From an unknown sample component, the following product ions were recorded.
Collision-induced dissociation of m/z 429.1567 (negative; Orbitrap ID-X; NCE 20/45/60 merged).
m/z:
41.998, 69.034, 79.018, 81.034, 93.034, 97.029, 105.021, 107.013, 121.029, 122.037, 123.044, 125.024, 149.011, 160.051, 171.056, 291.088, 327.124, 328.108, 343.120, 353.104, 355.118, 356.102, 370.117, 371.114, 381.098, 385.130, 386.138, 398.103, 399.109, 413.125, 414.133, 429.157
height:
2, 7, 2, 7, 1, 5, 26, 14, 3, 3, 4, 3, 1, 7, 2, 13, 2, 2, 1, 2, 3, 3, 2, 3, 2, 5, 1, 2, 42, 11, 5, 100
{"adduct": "[M-H]-", "neutral_mass": "430.1641", "precursor_ion": "C24H21N4O4-", "fragments": "414.133 C23H18N4O4-, 413.125 C23H17N4O4-, 399.109 C22H15N4O4-, 385.130 C22H17N4O3-, 371.114 C21H15N4O3-, 291.088 C16H11N4O2-, 160.051 C8H6N3O-, 123.044 C7H7O2-", "neutral_losses": "CH3 (a methyl radical) to 414.133", "formula": "C24H22N4O4", "rdbe": "16", "groups": "amide, methoxy, benzene ring, pyridine, pyrimidine", "smiles": "COc1ccc(C(=O)Nc2ccc(-n3c(C)nc4ncccc4c3=O)cc2C)cc1OC"}
